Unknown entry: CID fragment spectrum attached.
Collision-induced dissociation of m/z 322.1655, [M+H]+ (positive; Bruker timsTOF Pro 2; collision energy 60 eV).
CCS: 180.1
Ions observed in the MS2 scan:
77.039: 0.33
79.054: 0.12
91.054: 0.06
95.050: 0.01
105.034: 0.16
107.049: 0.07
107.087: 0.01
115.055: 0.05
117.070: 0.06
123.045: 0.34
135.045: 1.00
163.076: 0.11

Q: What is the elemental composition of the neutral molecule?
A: C17H23NO5
Q: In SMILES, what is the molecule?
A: CC(C)(CC(=O)O)CC(=O)NCc1ccc2c(c1)OCCCO2
Q: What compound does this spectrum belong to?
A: 4-{[(3,4-dihydro-2H-1,5-benzodioxepin-7-yl)methyl]carbamoyl}-3,3-dimethylbutanoic acid
